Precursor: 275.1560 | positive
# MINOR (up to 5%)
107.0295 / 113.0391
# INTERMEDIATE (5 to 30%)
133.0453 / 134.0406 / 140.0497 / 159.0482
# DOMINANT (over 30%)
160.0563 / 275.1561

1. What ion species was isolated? [M+H]+
2. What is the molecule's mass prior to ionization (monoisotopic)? 274.1481
3. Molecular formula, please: C16H19FN2O
4. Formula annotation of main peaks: 160.0563 C10H7FN+, 159.0482 C10H6FN+, 140.0497 C10H6N+
5. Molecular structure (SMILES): OCC1CCN(Cc2ccc(F)c3cccnc23)CC1
6. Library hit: {1-[(5-fluoroquinolin-8-yl)methyl]piperidin-4-yl}methanol
7. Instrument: Bruker timsTOF Pro 2
8. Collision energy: 20/40/60 eV combined
9. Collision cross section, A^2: 160.0
